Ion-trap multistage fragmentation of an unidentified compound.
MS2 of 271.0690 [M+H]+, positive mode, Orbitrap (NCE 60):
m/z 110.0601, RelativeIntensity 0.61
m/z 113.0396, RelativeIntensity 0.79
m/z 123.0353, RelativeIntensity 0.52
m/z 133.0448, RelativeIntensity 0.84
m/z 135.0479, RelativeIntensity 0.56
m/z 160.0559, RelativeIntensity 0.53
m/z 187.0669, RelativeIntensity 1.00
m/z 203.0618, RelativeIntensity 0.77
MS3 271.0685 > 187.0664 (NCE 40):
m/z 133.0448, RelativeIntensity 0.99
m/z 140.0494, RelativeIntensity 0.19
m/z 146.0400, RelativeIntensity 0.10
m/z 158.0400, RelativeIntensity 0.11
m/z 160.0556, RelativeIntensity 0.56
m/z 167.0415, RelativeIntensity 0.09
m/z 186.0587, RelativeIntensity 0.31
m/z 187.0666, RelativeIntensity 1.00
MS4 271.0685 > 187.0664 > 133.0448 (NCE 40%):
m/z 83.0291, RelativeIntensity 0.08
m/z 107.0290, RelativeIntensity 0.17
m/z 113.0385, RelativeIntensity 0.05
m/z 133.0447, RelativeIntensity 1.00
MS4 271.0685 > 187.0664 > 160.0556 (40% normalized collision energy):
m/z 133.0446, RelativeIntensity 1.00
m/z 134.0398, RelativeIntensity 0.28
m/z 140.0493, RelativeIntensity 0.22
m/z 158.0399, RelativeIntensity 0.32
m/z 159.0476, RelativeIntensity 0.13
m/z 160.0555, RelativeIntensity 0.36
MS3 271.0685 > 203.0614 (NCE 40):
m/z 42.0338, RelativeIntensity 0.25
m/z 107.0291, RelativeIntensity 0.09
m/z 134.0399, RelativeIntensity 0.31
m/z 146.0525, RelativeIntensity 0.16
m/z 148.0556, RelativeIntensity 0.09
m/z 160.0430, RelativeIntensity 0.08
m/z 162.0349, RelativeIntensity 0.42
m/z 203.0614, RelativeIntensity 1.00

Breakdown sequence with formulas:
C12H10F3N2O2+ -(CH2F2O2)-> C11H8FN2+ -(C2H2N2)-> C9H6F+
C12H10F3N2O2+ -(CH2F2O2)-> C11H8FN2+ -(CHN)-> C10H7FN+
C12H10F3N2O2+ -(CH2F2O)-> C11H8FN2O+
- Provide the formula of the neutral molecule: C12H9F3N2O2
- Proposed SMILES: Cc1nn(-c2cccc(F)c2)c(C(F)F)c1C(=O)O
